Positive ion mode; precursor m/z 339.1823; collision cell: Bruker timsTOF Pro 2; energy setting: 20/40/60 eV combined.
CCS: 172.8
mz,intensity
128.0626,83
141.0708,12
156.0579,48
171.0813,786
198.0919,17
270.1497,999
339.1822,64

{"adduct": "[M+H]+", "formula": "C19H22N4O2", "fragments": "270.1497 C17H20NO2+, 171.0813 C12H11O+, 128.0626 C10H8+", "smiles": "c1cc(CC(=O)NC(C)CCn2cncn2)c2cc(OC)ccc2c1"}
